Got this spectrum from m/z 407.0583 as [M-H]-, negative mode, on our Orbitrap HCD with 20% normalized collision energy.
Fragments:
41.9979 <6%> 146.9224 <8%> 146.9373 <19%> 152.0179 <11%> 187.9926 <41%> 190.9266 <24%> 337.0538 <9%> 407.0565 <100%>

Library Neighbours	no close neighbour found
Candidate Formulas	C15H10F6N4O3 (-0.3 ppm), C14H18ClFN4O5S (-3.6 ppm), C16H20ClF2N2O2PS (+3.9 ppm); 128 CHNOPSFCl formulas within 5 ppm
Formula	C15H10F6N4O3
Fragments	337.0538 C12H7F6N4O-; 41.9979 CNO-
Rdbe	10
Smiles	O=C1Nc2c(c(=O)[nH]c(=O)n2-c2ccc(C)cc2)C(C(F)(F)F)(C(F)(F)F)N1
